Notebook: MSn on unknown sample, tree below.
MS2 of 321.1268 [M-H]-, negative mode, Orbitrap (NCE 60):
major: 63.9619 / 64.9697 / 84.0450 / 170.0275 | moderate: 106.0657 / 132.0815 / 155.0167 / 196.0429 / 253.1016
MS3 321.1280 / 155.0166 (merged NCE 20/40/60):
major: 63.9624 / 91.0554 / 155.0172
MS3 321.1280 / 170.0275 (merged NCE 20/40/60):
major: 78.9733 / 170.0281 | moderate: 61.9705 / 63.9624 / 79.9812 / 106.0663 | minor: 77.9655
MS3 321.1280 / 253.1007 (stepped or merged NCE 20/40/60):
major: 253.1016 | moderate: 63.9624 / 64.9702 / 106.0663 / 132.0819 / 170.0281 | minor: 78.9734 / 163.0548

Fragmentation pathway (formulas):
C16H21N2O3S-, minus C9H14N2O gives C7H7O2S-
C16H21N2O3S-, minus C9H13NO gives C7H8NO2S-
C16H21N2O3S-, minus C4H4O gives C12H17N2O2S-
{"formula": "C16H22N2O3S", "smiles": "Cc1ccccc1S(=O)(=O)NC1CCN(C(=O)C2CC2)CC1"}
